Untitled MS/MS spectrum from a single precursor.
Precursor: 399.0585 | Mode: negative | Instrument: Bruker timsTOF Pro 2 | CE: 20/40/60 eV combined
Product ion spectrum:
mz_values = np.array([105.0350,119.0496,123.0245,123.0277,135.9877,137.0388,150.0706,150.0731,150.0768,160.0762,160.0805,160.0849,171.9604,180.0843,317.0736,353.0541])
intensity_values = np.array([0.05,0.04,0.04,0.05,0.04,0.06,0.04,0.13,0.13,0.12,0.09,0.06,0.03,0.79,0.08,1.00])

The [M+HCOO]- assignment implies a neutral mass of 399.0585 - 44.9982 = 354.0603 Da.
formula_candidates=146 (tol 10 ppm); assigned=C16H16ClFN2O2S; error=-0.6 ppm; rdbe=9
My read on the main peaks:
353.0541 C16H15ClFN2O2S-, loss of formic acid from the adduct (CH2O2)
160.0762 C10H10NO-, loss of C7H7ClFNO3S
150.0731 C9H9FN-, loss of C8H8ClNO4S
119.0496 C8H7O-, loss of C9H10ClFN2O3S
105.0350 C7H5O-, loss of C10H12ClFN2O3S
Annotation: O=C(NCc1ccc(Cl)s1)N1CCOC(c2ccc(F)cc2)C1, C16H16ClFN2O2S
